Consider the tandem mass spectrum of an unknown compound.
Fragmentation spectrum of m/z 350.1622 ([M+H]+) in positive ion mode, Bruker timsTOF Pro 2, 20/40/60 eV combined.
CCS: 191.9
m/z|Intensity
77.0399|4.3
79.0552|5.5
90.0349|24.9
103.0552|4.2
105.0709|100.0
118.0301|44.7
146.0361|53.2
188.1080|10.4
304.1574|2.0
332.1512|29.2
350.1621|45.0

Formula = C19H19N5O2
Smiles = Cc1ccc(CN2CCC(NC(=O)c3ccc4[nH]nnc4c3)C2=O)cc1
Name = N-{1-[(4-methylphenyl)methyl]-2-oxopyrrolidin-3-yl}-1H-1,2,3-benzotriazole-5-carboxamide
